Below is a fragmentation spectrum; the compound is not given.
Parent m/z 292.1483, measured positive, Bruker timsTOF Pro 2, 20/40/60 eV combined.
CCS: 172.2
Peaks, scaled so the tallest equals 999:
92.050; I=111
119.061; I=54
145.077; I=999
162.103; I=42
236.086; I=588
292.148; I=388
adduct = [M+H]+
formula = C15H21N3OS
smiles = c12ccccc1[nH]c(C(C)NC(=O)CSC(C)(C)C)n2
name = N-[(1S)-1-(1H-1,3-benzodiazol-2-yl)ethyl]-2-(tert-butylsulfanyl)acetamide
